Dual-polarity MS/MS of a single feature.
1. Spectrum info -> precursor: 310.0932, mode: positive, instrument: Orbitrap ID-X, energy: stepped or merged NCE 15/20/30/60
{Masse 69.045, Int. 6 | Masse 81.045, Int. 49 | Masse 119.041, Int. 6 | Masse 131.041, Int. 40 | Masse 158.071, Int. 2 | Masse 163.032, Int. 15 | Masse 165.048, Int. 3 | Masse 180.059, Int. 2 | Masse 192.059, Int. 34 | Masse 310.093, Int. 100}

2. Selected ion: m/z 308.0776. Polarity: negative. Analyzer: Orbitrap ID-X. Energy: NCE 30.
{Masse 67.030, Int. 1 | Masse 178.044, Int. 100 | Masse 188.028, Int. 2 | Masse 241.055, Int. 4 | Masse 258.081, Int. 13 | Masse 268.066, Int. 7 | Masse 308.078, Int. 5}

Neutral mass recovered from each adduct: 309.0859 from 310.0932 as [M+H]+, 309.0849 from 308.0776 as [M-H]-.
Q: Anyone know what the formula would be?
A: C13H13F2N5S
Q: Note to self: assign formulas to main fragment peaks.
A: from the [M+H]+ precursor, 192.059 C9H10N3S+, 163.032 C8H7N2S+, 131.041 C5H5F2N2+, 119.041 C4H5F2N2+, 81.045 C4H5N2+
Q: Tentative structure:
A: C(Nc1ncnc2sc(C)c(C)c12)c1nccn1C(F)F
